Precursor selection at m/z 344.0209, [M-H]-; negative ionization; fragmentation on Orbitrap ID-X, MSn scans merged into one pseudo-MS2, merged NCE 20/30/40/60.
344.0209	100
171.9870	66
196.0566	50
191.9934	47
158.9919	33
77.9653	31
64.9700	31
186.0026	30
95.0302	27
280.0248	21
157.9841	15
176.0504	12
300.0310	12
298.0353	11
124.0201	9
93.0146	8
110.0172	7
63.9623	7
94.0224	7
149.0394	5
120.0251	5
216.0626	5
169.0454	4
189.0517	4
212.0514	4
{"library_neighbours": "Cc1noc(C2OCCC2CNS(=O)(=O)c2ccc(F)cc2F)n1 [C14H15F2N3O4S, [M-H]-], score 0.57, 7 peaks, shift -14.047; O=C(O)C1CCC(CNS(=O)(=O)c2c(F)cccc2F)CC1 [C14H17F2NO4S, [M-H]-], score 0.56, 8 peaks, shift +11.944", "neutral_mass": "345.0283", "formula": "C14H10F3NO4S", "smiles": "c1(C(=O)O)ccc(F)c(CNS(=O)(=O)c2ccc(F)cc2F)c1"}
